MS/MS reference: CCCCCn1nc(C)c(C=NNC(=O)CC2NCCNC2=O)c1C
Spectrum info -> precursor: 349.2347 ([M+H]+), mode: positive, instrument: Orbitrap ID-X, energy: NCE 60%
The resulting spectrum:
42.0338 0.06 C2H4N+
71.0602 0.51 C3H7N2+
71.0854 0.08 C5H11+
97.0760 0.13 C5H9N2+
99.0552 1.00 C4H7N2O+
122.0712 0.17 C6H8N3+
136.0869 0.05 C7H10N3+
139.0979 0.14 C6H11N4+
167.1544 0.16 C10H19N2+
192.1497 0.10 C11H18N3+
209.1764 0.27 C11H21N4+
235.1557 0.07 C12H19N4O+
